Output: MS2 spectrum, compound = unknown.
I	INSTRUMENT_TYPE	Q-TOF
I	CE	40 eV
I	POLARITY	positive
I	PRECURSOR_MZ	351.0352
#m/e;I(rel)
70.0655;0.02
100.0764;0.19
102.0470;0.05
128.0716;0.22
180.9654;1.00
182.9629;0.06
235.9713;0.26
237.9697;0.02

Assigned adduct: [M+H]+. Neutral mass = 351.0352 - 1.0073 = 350.0279 Da.
The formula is C15H15BrN2O3 (+3.8 ppm, RDBE 9).
Candidate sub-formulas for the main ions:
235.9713 C10H7BrNO+, loss of C5H9NO2
128.0716 C6H10NO2+, loss of C9H6BrNO
100.0764 C5H10NO+, loss of C10H6BrNO2
For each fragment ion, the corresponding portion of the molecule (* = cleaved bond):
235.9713 *Cc1ncc(-c2cccc(Br)c2)o1
128.0716 *CN1CCCC1C(=O)O
100.0764 *C(=O)C1CCCN1*
The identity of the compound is O=C(O)C1CCCN1Cc1ncc(-c2cccc(Br)c2)o1, formula C15H15BrN2O3.
The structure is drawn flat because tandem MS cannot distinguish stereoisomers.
